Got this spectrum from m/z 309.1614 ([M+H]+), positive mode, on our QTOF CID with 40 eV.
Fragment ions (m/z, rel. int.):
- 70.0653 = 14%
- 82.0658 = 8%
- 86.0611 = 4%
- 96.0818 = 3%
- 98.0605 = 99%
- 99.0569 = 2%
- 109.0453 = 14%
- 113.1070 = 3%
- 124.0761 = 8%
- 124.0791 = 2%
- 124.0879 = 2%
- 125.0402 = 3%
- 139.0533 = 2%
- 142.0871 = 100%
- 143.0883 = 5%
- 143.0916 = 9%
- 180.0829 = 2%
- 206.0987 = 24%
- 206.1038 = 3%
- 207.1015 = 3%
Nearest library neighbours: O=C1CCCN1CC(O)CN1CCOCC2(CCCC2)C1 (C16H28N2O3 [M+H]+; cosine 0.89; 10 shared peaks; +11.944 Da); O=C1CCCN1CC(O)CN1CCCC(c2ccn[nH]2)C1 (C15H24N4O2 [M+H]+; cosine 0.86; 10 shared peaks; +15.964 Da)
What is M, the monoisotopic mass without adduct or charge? 308.1536
Which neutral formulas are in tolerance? C16H21FN2O3 (+1.6 ppm), C13H26Cl2N4 (+2.2 ppm), C12H20N8S (+3.1 ppm), C14H26FO4P (-3.7 ppm), C16H24ClF3 (+7.3 ppm); 26 CHNOPSFCl formulas within 10 ppm
Suggest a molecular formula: C16H21FN2O3
Report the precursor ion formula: C16H22FN2O3+
Give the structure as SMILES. O=C1CCCN1CC(O)CN1CCOc2c(F)cccc2C1
